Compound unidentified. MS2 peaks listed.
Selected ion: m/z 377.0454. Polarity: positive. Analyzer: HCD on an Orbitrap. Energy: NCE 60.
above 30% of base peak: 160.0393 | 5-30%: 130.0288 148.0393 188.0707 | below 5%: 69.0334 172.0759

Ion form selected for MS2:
[M+H]+
Molecular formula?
C18H14Cl2N2O3
Putative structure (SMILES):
O=C(CCCN1C(=O)c2ccccc2C1=O)Nc1cccc(Cl)c1Cl
